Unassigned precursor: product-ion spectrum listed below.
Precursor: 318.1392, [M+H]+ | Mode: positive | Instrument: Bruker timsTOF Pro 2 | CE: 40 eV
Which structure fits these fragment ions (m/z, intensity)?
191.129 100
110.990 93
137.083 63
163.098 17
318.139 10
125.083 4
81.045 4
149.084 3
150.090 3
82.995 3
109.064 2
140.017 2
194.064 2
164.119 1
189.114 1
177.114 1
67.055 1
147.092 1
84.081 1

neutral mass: 317.1310
fragments: 191.129 C10H15N4+; 137.083 C6H9N4+; 110.990 C5H3OS+
formula: C15H19N5OS
groups: amide, aniline nitrogen, pyrrolidine, thiophene, pyrimidine
smiles: CNc1cc(N2CCCC2CNC(=O)c2ccsc2)ncn1
